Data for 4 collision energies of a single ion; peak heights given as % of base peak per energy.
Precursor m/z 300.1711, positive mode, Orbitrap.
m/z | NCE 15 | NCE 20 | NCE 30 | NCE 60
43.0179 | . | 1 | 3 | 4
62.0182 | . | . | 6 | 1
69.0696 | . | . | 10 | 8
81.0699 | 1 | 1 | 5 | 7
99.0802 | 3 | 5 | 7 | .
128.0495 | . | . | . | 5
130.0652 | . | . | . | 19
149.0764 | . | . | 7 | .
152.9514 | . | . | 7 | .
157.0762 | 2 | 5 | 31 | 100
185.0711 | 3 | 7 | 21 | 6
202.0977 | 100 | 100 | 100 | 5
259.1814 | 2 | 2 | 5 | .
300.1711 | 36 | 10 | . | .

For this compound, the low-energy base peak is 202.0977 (C11H12N3O+) and the high-energy base peak is 157.0762 (C10H9N2+).
Precursor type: [M+H]+
Assigned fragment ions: 202.0977 C11H12N3O+, 185.0711 C11H9N2O+, 157.0762 C10H9N2+, 69.0696 C5H9+
Neutral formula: C17H21N3O2
Identify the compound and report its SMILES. CC1(NC(=O)Cc2cnn(-c3ccccc3)c2)CCOCC1
